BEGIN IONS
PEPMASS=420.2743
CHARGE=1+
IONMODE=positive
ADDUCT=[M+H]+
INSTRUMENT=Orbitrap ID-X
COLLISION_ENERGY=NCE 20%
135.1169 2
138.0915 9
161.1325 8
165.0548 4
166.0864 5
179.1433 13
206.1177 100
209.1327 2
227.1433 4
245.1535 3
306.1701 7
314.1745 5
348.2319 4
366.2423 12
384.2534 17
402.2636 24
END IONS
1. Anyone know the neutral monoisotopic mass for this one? 419.2672
2. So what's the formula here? C24H37NO5
3. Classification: Aspochalasins
4. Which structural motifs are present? lactam; ketone; alcohol
5. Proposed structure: CC1=CC2C=C(C)C(C)C3C(CC(C)C)NC(=O)C23C(=O)CC(O)C(O)C(O)CC1
6. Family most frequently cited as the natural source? Trichocomaceae
